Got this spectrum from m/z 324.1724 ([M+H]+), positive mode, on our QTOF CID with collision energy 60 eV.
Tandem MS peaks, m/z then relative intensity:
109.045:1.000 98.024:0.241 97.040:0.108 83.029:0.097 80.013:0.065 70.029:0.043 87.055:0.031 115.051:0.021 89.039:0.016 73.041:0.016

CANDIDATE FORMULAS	C16H22FN3O3 (+1.9 ppm), C10H23FN7O2P (+5.1 ppm), C11H25N5O4S (+7.4 ppm), C13H26FN3O3S (-8.6 ppm); 27 CHNOPSFCl formulas within 10 ppm
FORMULA	C16H22FN3O3
FRAGMENTS	109.045 C7H6F+, 98.024 C4H4NO2+, 97.040 C4H5N2O+, 80.013 C4H2NO+, 70.029 C3H4NO+
GROUPS	amide; benzene ring; aryl fluoride
SMILES	Fc1cccc(CC(=O)NC(CC(N)=O)C(=O)NC(C)CC)c1
